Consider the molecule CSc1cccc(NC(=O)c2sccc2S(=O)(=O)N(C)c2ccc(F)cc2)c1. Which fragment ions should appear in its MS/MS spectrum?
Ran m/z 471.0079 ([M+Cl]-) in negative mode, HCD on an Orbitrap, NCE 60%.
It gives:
m/z,norm. int.,annotation
206.0434,100.0,
146.9572,73.0,
82.9954,63.9,C4H3S-
191.0200,47.9,
134.0405,28.8,
58.9954,12.9,
64.9696,8.3,
91.9806,7.5,CH2NO2S-
